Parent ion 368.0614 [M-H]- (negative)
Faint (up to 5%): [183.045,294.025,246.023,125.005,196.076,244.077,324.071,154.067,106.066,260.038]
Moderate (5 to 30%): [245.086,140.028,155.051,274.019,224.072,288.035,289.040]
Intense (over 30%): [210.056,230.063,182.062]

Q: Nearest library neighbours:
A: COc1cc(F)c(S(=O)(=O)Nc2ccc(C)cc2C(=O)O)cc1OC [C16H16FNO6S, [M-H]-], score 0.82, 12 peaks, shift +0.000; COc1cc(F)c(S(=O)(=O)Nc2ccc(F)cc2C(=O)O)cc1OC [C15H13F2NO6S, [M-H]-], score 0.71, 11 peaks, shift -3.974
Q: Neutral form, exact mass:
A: 369.0682
Q: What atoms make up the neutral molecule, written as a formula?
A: C16H16FNO6S
Q: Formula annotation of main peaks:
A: 294.025 C13H9FNO4S-; 155.051 C8H8FO2-; 140.028 C7H5FO2-
Q: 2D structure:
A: COc1cc(F)c(S(=O)(=O)Nc2c(C)cccc2C(=O)O)cc1OC
Q: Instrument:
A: Bruker timsTOF Pro 2
Q: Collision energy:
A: 40 eV
Q: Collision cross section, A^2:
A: 170.8
